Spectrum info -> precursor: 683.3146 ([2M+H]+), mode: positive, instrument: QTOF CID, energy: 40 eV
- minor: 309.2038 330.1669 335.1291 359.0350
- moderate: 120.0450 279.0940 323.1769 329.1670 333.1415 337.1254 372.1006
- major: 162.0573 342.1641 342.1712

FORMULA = C19H20FN3O2
SMILES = c1(F)ccccc1N1CCN(C(=O)c2ccc(NC(C)=O)cc2)CC1
